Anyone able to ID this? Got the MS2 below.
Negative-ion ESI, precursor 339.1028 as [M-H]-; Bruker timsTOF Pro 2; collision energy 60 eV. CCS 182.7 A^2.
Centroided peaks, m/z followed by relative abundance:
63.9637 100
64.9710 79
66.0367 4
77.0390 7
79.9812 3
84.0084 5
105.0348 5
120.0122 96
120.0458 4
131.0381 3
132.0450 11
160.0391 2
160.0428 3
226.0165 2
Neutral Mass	340.1093
Precursor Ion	C15H19N2O5S-
Fragments	132.0450 C8H6NO-; 120.0122 C3H6NO2S-; 77.0390 C6H5-; 64.9710 HO2S-; 63.9637 O2S-
Formula	C15H20N2O5S
Rdbe	7
Groups	amide, sulfonamide, benzene ring
Smiles	O1CCCOC1CNC(=O)c1cccc(S(=O)(=O)NCC=C)c1
